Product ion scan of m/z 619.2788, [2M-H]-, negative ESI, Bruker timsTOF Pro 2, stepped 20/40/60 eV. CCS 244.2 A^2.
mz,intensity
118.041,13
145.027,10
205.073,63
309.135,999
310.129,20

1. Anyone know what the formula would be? C17H18N4O2
2. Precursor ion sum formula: C34H35N8O4-
3. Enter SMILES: O=C(c1ccc2nc[nH]c2n1)N(CCO)CCc1ccccc1
